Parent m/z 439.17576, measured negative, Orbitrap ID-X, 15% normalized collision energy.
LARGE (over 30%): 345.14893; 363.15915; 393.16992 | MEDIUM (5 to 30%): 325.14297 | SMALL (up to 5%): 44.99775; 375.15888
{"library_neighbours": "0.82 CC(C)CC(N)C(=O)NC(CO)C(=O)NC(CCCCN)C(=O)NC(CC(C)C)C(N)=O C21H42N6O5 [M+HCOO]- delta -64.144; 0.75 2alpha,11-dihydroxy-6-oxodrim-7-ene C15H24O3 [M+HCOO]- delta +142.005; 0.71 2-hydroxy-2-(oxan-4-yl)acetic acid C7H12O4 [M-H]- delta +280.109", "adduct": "[M+HCOO]-", "formula": "C21H27FO6", "fragments": "393.16992 C21H26FO6-, 375.15888 C21H24FO5-, 363.15915 C20H24FO5-, 345.14893 C20H22FO4-, 325.14297 C20H21O4-", "rdbe": "8", "smiles": "CC12C=CC(=O)C=C1CCC1C3CC(O)C(O)(C(=O)CO)C3(C)CC(O)C12F", "name": "triamcinolone"}
